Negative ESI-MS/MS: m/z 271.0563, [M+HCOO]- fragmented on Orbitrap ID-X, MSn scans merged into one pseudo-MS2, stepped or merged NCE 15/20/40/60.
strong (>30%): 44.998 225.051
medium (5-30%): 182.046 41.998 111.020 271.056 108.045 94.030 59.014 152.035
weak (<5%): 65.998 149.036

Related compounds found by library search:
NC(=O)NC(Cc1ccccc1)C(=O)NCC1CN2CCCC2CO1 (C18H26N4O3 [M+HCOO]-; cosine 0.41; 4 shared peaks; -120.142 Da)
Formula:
C9H10N2O5
Q: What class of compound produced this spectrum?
Pyrimidines and pyrimidine derivatives
Detected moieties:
alcohol, pyrimidine
Best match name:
(6S)-5-hydroxy-4-(hydroxymethyl)-3,7-dioxa-1,9-diazatricyclo(6.4.0.02,6)dodeca-8,11-dien-10-one
Candidate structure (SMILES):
O=c1ccn2c(n1)OC1C(O)C(CO)OC12
